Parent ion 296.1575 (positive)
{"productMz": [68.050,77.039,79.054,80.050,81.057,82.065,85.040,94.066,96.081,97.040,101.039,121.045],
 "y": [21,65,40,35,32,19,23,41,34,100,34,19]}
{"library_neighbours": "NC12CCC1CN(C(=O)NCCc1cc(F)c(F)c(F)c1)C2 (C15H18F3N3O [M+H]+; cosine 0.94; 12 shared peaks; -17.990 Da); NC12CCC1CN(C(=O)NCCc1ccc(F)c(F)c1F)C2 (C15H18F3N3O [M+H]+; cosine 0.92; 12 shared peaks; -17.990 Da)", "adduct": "[M+H]+", "formula": "C15H19F2N3O", "precursor_ion": "C15H20F2N3O+", "fragments": "101.039 C8H5+, 97.040 C4H5N2O+, 96.081 C6H10N+, 94.066 C6H8N+, 81.057 C5H7N+, 80.050 C5H6N+, 79.054 C6H7+, 77.039 C6H5+", "diagnostic_ions": "77.039 = phenyl", "name": "rac-(1R,5S)-1-amino-N-[2-(2,4-difluorophenyl)ethyl]-3-azabicyclo[3.2.0]heptane-3-carboxamide", "smiles": "NC12CCC1CN(C(=O)NCCc1ccc(F)cc1F)C2", "instrument": "Bruker timsTOF Pro 2", "collision_energy": "60 eV", "ccs": "161.8"}
